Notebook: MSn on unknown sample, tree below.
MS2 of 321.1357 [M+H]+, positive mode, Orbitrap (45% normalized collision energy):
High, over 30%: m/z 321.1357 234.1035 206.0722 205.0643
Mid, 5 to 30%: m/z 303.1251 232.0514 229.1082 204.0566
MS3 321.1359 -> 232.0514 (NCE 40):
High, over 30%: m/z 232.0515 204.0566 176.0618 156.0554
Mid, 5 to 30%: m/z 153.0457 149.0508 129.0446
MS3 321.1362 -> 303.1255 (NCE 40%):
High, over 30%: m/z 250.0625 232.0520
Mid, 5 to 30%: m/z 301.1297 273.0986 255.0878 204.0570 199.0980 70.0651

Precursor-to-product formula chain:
C15H18FN4O3+ -(C4H11NO)-> C11H7FN3O2+
C15H18FN4O3+ -(H2O)-> C15H16FN4O2+
1. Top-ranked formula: C15H17FN4O3
2. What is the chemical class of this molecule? Naphthyridines
3. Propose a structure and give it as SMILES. CCn1cc(C(=O)O)c(=O)c2cc(F)c(N3CCNCC3)nc21
4. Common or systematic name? enoxacin
